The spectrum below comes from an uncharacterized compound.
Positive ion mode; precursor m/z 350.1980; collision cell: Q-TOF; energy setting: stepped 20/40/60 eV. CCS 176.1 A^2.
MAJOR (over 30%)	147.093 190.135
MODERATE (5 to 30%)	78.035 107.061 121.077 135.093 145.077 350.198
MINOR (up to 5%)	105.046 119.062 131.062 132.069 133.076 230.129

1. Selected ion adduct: [M+H]+
2. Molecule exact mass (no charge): 349.1903
3. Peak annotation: 190.135 C11H16N3+; 147.093 C9H11N2+; 145.077 C9H9N2+; 135.093 C8H11N2+; 132.069 C8H8N2+; 121.077 C7H9N2+; 107.061 C6H7N2+; 78.035 C5H4N+
4. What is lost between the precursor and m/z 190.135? C9H8N2O
5. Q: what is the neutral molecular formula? C20H23N5O
6. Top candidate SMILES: c1ccc(-c2noc(CCN3CCCN(c4ccccn4)CC3)n2)cc1
